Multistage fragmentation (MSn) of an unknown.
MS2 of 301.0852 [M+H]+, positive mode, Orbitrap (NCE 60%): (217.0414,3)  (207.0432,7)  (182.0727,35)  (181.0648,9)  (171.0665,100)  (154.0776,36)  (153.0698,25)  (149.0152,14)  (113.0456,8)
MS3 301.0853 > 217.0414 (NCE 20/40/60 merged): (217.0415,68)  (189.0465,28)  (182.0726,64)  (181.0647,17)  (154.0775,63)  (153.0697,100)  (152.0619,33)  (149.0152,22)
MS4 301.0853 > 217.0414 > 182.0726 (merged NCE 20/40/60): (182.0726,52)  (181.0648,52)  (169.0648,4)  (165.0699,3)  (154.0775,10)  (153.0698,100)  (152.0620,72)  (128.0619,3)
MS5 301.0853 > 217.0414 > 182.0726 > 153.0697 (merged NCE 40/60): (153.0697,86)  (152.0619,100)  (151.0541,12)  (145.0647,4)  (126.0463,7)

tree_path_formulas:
C15H14ClN4O+ -(C2H4N4)-> C13H10ClO+ -(Cl)-> C13H10O+ -(CHO)-> C12H9+
1. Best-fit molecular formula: C15H13ClN4O
2. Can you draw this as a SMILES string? Clc1ccccc1C1CC(c2ccco2)n2ncnc2N1
